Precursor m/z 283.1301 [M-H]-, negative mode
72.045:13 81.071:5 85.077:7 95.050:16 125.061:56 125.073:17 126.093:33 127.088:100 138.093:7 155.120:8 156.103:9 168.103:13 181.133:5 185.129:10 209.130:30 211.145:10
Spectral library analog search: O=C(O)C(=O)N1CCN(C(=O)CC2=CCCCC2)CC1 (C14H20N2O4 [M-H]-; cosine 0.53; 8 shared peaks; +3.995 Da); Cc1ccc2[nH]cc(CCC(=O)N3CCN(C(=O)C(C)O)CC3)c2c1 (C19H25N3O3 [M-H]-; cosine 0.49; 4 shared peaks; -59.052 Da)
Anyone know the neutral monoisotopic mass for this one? 284.1372
Assigned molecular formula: C13H20N2O5
What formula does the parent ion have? C13H19N2O5-
Assigned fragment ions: 209.130 C11H17N2O2-; 168.103 C9H14NO2-; 127.088 C6H11N2O-; 126.093 C7H12NO-; 125.073 C6H9N2O-; 125.061 C7H9O2-; 95.050 C6H7O-; 72.045 C3H6NO-
Assigned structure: O=C(O)C(=O)N1CCN(C(=O)CCC2CCCO2)CC1
MS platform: Bruker timsTOF Pro 2
Collision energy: 40 eV
Collision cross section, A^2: 175.4
